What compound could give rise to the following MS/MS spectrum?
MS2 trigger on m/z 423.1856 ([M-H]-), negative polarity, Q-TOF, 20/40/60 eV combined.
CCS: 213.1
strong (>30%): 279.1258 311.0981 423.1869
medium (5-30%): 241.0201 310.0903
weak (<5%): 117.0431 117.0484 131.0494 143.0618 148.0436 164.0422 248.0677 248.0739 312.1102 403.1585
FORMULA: C23H28N4O2S
SMILES: CC(Sc1nc2nn(-c3ccccc3)c(=O)c-2c2n1CCCCC2)C1CCOCC1
NAME: 8-{[1-(oxan-4-yl)ethyl]sulfanyl}-4-phenyl-4,5,7,9-tetraazatricyclo[7.5.0.0,2,6]tetradeca-1,5,7-trien-3-one
